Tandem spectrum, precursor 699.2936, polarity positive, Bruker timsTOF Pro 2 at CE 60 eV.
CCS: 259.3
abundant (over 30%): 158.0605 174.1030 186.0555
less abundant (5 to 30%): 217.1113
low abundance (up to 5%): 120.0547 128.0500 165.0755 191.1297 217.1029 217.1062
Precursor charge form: [2M+H]+
Exact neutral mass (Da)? 349.1426
What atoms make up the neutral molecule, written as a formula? C20H19N3O3
SMILES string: c12ccccc1n(CC(=O)Nc1cccc(C(=O)N(C)C)c1)c(=O)cc2
